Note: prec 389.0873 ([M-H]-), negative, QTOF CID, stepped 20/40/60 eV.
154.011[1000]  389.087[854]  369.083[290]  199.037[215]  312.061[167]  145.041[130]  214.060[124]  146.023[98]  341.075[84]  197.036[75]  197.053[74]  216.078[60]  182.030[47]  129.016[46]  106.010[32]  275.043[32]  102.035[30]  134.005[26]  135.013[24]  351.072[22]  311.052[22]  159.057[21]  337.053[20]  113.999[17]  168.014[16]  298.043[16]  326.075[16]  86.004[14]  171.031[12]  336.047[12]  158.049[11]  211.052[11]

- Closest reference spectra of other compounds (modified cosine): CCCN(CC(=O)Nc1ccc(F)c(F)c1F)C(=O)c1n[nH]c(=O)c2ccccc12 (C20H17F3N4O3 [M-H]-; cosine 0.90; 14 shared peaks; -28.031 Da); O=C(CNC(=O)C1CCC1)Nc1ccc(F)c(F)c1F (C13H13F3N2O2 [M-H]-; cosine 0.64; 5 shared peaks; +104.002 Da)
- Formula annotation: C18H13F3N4O3
- What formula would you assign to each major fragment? 369.083 C18H11F2N4O3-; 154.011 C7H2F2NO-; 146.023 C6H3F3N-
- Determine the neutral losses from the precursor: FH (hydrogen fluoride) to 369.083
- Annotated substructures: amide; benzene ring; aryl fluoride
- Structure, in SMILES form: Fc1c(NC(=O)CN(C)C(=O)c2n[nH]c(=O)c3ccccc23)ccc(F)c1F
